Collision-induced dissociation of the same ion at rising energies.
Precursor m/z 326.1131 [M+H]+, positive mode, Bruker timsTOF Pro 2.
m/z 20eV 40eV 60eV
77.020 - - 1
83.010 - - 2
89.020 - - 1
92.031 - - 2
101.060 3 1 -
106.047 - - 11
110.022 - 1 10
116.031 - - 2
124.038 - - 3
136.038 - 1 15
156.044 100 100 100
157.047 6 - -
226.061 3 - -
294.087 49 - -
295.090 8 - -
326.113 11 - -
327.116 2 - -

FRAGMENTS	294.087 C11H12F4N3O2+; 136.038 C5H5F3N+; 110.022 C3H3F3N+; 106.047 C4H6F2N+
FORMULA	C12H15F4N3O3
SMILES	COC1(c2nnc(CN3CC(F)(F)C(F)(F)C3)o2)CCOC1
NAME	2-(3-methoxyoxolan-3-yl)-5-[(3,3,4,4-tetrafluoropyrrolidin-1-yl)methyl]-1,3,4-oxadiazole
